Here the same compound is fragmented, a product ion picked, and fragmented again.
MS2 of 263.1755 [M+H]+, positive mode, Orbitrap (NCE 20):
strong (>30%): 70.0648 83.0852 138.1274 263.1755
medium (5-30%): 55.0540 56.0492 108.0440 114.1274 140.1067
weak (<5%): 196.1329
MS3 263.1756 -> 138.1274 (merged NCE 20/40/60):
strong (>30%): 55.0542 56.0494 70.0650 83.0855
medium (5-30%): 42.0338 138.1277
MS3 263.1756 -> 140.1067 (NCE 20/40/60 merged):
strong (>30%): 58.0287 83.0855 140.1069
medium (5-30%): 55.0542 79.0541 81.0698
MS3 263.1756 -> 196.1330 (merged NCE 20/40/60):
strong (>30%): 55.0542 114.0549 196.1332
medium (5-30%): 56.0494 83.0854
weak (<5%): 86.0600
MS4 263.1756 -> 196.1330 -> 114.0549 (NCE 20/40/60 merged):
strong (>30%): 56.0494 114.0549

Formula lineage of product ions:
C15H23N2O2+ -(C6H7NO2)-> C9H16N+
C15H23N2O2+ -(C7H9NO)-> C8H14NO+
Question: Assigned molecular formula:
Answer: C15H22N2O2
Question: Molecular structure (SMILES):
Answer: c1(C2CC2)cc(CC(=O)N(C)CC2CCCC2)on1
